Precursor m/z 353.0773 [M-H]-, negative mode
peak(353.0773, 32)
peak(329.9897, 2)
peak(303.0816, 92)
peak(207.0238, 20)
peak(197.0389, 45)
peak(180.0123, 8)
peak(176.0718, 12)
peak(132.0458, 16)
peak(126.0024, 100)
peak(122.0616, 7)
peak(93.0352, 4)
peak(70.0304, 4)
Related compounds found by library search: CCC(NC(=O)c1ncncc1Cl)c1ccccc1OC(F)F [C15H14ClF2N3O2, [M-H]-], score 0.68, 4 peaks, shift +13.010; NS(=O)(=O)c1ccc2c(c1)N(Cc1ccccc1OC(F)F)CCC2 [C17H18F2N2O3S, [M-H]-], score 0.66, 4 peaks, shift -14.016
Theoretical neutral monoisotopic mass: 354.0850
Which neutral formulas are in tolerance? C16H16F2N2O3S (-1.1 ppm), C10H16ClFN6O5 (-2.5 ppm), C11H11FN8O5 (+2.6 ppm); 127 CHNOPSFCl formulas within 10 ppm
Best-fit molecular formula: C16H16F2N2O3S
Annotate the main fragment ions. 303.0816 C15H15N2O3S-; 197.0389 C8H9N2O2S-; 180.0123 C8H6NO2S-; 176.0718 C10H10NO2-; 132.0458 C8H6NO-; 126.0024 C5H4NOS-; 122.0616 C7H8NO-; 70.0304 C3H4NO-
Calc. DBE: 9
Structural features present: amide; benzene ring; thiophene
What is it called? N-{[2-(difluoromethoxy)phenyl]methyl}-3-[(thiophen-3-yl)formamido]propanamide
2D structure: O=C(CCNC(=O)c1ccsc1)NCc1ccccc1OC(F)F
Which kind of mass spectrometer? Bruker timsTOF Pro 2
Energy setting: 20/40/60 eV combined
CCS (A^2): 174.6
